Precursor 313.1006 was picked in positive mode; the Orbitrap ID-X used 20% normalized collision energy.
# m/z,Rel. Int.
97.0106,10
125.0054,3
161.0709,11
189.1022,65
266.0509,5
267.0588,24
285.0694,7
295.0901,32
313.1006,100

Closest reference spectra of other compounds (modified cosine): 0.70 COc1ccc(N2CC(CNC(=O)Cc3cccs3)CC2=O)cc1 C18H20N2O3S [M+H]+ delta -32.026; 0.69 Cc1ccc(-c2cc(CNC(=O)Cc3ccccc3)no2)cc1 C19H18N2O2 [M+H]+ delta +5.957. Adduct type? [M+H]+. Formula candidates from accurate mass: C17H16N2O2S (+0.2 ppm), C11H22Cl2N4S (-2.9 ppm), C11H19Cl2FN4O (+4.3 ppm); 26 CHNOPSFCl formulas within 5 ppm. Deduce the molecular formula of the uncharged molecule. C17H16N2O2S. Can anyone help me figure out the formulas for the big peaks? 295.0901 C17H15N2OS+; 285.0694 C15H13N2O2S+; 267.0588 C15H11N2OS+; 266.0509 C15H10N2OS+; 189.1022 C11H13N2O+; 161.0709 C9H9N2O+; 125.0054 C6H5OS+; 97.0106 C5H5S+. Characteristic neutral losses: H2O (water) to 295.0901; C2H4 (ethylene) to 285.0694; C2H6O (ethanol) to 267.0588. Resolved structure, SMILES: c1(OCC)ccc2cccc(NC(=O)Cc3cccs3)c2n1. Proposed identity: N-(2-ethoxyquinolin-8-yl)-2-(thiophen-2-yl)acetamide.
